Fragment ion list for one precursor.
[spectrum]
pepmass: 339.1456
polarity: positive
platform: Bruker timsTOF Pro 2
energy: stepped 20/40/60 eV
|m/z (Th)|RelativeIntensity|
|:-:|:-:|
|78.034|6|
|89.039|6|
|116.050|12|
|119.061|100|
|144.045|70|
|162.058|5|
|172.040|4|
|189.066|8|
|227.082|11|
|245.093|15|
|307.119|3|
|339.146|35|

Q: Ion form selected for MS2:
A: [M+H]+
Q: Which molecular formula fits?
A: C18H18N4O3
Q: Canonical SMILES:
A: COC1CC(c2ncc[nH]2)N(C(=O)c2cc(=O)c3ccccc3[nH]2)C1
